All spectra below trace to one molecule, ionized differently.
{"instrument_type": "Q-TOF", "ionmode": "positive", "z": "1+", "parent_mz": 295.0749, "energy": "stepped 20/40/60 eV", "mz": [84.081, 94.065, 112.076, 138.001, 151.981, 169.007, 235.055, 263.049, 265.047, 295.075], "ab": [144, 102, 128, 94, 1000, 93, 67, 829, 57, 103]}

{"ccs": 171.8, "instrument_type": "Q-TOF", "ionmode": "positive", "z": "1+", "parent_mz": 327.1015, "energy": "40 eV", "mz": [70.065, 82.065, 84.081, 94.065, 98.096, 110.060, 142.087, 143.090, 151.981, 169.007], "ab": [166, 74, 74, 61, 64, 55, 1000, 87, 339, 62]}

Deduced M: 326.0938 from 295.0749 as [M+H-CH3OH]+, 326.0942 from 327.1015 as [M+H]+.
Neutral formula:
C14H18N2O5S
Fragment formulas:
from the [M+H-CH3OH]+ precursor, 263.049 C12H11N2O3S+, 151.981 C6H2NO2S+, 112.076 C6H10NO+, 94.065 C6H8N+, 84.081 C5H10N+
Structure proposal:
COC(=O)c1sccc1NC(=O)C1CCCN(C(=O)OC)C1
